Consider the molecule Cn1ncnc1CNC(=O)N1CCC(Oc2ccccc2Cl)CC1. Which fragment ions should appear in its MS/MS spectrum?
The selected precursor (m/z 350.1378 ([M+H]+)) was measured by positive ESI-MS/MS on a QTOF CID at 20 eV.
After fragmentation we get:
strong [30-100%]: 212.084 [C11H15ClNO+] 139.062 [C5H7N4O+]. medium [5-30%]: 96.056 [C4H6N3+]. weak [0-5%]: 350.140 [C16H21ClN5O2+] 84.081 [C5H10N+] 238.062 [C12H13ClNO2+].
Collision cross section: 177.8
